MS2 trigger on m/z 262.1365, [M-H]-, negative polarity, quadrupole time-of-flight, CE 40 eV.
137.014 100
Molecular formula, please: C14H18FN3O
Key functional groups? urea; pyridine; pyrrolidine; aryl fluoride
Top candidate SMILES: O=C(Nc1ccc(F)nc1)N1CCC(C2CCC2)C1
Molecule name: 3-cyclobutyl-N-(6-fluoropyridin-3-yl)pyrrolidine-1-carboxamide
